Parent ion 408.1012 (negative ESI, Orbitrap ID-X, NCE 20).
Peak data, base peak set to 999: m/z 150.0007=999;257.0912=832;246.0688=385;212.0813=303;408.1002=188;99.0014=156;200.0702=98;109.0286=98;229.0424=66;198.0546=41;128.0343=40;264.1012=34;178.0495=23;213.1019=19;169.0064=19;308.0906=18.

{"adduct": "[M-H]-", "formula": "C21H19N3O4S", "precursor_ion": "C21H18N3O4S-", "fragments": "257.0912 C14H13N2O3-; 150.0007 C7H4NOS-; 128.0343 C5H6NO3-"}
